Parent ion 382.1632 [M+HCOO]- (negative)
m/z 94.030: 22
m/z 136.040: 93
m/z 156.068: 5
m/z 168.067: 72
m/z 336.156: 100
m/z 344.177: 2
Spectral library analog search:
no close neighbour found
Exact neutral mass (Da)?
337.1638
Empirical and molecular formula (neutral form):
C16H23N3O5
Interpreted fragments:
336.156 C16H22N3O5-, 168.067 C8H10NO3-, 156.068 C7H10NO3-, 136.040 C7H6NO2-, 94.030 C5H4NO-
Which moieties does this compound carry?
ester; lactam; methoxy; urea; furan
What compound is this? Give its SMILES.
COC(=O)c1cc(CNC(=O)NC(C)CN2CCCC2=O)oc1C
MS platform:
Bruker timsTOF Pro 2
Energy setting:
stepped 20/40/60 eV
Collision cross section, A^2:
194.5
